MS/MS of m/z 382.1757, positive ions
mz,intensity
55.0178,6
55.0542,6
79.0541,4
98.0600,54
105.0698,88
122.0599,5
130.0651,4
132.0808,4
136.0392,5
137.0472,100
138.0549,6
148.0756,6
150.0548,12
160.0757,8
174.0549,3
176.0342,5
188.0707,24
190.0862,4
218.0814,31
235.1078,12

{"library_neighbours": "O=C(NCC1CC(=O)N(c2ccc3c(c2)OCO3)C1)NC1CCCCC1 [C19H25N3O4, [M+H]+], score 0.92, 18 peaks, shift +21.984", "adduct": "[M+H]+", "neutral_mass": "381.1689", "formula": "C21H23N3O4", "precursor_ion": "C21H24N3O4+", "smiles": "O=C(NCCc1ccccc1)NCC1CC(=O)N(c2ccc3c(c2)OCO3)C1", "instrument": "Orbitrap ID-X", "collision_energy": "NCE 60"}
